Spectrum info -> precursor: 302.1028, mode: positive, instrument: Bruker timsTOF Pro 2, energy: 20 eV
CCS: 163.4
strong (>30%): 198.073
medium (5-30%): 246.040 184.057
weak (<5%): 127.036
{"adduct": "[M+H]+", "neutral_mass": "301.0948", "formula": "C14H17F2NO2S", "smiles": "CC1(C)CS(=O)CCN1C(=O)Cc1c(F)cccc1F"}
